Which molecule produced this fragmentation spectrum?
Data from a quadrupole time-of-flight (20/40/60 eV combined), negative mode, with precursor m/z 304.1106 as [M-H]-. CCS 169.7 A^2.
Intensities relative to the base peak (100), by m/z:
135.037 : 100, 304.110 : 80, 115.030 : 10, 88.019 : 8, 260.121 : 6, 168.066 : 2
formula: C15H16FN3O3
groups: carboxylic acid, amide, pyridine, piperidine, imidazole, aryl fluoride
smiles: OC(=O)CC1CCN(C(=O)c2ncc3c(F)cccn23)CC1
